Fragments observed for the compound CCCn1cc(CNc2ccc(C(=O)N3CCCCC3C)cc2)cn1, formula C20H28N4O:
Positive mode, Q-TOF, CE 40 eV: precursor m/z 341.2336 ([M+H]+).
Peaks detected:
123.0924(1.00)
81.0449(0.13)
242.1294(0.10)
126.0917(0.03)
98.0967(0.02)
CCS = 196.7
